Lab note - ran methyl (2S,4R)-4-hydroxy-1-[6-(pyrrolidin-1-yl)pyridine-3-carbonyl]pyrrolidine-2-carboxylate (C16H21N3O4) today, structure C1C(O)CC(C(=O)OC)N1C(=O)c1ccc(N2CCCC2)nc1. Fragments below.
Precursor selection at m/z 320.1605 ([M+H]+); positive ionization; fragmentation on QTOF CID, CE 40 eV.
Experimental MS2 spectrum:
320.161=39
318.146=14
278.113=7
260.140=9
258.122=3
242.128=6
218.092=4
216.113=5
177.103=23
175.087=100
173.072=6
148.099=17
147.092=9
144.066=25
135.055=4
133.040=11
126.055=7
120.081=3
82.065=4
70.065=4
CCS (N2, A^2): 180.5
